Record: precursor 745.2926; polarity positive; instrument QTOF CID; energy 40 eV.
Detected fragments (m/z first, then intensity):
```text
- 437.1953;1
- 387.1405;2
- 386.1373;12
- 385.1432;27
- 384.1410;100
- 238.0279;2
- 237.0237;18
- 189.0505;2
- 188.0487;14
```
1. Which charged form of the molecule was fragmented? [2M+Na]+
2. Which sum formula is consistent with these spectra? C20H24FNO2S
3. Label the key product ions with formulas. 188.0487 C9H8FNNaO+
4. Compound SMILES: CC(C)(C)c1ccc(CS(=O)CCC(=O)Nc2ccc(F)cc2)cc1
